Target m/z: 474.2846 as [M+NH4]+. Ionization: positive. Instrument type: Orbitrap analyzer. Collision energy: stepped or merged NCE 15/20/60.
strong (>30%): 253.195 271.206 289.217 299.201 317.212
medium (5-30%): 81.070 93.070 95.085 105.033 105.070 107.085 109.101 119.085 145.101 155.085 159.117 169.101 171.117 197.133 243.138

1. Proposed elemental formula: C27H36O6
2. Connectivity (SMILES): OCC=C(C)CCC1C(=C)C(O)C(OC(=O)c2ccccc2)C2C(C)(C(=O)O)CCCC12C
